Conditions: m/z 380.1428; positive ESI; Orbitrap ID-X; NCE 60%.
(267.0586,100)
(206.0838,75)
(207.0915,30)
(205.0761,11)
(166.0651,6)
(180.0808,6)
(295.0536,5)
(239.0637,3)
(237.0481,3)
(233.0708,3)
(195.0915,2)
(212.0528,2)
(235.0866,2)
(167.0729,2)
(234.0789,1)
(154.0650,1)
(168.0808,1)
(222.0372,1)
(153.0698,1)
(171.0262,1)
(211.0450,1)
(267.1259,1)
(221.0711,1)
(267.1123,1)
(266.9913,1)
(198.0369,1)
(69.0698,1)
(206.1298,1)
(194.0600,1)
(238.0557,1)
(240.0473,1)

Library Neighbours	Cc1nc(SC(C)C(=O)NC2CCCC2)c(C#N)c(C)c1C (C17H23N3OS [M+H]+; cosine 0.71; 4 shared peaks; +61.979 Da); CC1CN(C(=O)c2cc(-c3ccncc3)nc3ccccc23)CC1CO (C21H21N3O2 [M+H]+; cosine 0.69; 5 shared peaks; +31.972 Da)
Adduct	[M+H]+
Formula	C21H21N3O2S
Fragments	295.0536 C16H11N2O2S+, 267.0586 C15H11N2OS+, 205.0761 C14H9N2+
Smiles	O=c1c(SCC(=O)NC2CCCC2)nccn1-c1cccc2ccccc12
